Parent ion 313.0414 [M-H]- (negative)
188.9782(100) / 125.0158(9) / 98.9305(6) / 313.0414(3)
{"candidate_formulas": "C13H15ClN2O3S (-1.6 ppm), C21H11ClO (-3.7 ppm), C11H14N4O3S2 (-6.5 ppm); 82 CHNOPSFCl formulas within 10 ppm", "formula": "C13H15ClN2O3S", "fragments": "188.9782 C7H6ClO2S-, 125.0158 C7H6Cl-", "smiles": "CCc1onc(C)c1NS(=O)(=O)c1cc(C)ccc1Cl", "instrument": "Bruker timsTOF Pro 2", "collision_energy": "20/40/60 eV combined", "ccs": "164.4"}
